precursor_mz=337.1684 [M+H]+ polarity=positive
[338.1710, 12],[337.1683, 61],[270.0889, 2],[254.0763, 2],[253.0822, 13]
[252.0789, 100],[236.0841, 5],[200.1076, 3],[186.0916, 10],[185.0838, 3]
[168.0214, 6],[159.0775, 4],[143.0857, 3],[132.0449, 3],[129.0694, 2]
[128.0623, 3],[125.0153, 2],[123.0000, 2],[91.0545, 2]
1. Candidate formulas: C18H25ClN2O2 (+2.0 ppm), C16H21F5N2 (-4.1 ppm), C14H23F3N4S (+4.7 ppm), C12H25F4N2O2P (+6.4 ppm), C15H25FO7 (+8.0 ppm); 44 CHNOPSFCl formulas within 10 ppm
2. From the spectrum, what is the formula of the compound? C18H25ClN2O2
3. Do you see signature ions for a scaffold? 125.0153 = chlorobenzyl, 91.0545 = benzyl/tropylium
4. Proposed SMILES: C=C(C)CN(C)C(=O)c1cc(CNC(=O)C(C)(C)C)ccc1Cl
5. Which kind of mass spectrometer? Bruker timsTOF Pro 2
6. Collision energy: 20/40/60 eV combined
7. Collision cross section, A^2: 181.1
